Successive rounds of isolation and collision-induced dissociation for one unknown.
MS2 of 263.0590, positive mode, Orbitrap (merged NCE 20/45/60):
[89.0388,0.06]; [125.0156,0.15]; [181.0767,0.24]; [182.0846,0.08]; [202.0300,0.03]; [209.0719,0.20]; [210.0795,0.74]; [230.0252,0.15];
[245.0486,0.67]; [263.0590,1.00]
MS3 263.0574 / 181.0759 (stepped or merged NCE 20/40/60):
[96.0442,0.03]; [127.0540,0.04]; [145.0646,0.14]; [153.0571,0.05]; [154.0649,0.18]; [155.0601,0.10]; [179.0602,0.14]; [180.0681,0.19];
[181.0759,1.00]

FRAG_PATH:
C13H12ClN2O2+, minus CH3ClO2 gives C12H9N2+
adduct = [M+H]+
formula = C13H11ClN2O2
class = Organoheterocyclic compounds > Pyridines and derivatives > Pyridinecarboxylic acids and derivatives
smiles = Cc1c(Cl)cccc1Nc1ncccc1C(=O)O
name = Clonixin
